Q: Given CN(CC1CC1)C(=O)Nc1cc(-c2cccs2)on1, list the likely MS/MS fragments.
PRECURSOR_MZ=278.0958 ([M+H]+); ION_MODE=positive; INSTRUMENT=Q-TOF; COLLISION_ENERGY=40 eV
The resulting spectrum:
[
{80.0494, 16}
{84.0809, 12}
{85.0109, 25}
{97.0112, 55}
{110.9903, 100}
{112.0220, 70}
{122.0063, 54}
{124.0217, 12}
{140.0172, 17}
{150.0013, 37}
{167.0275, 40}
{193.0069, 14}
]
Collision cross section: 163.4
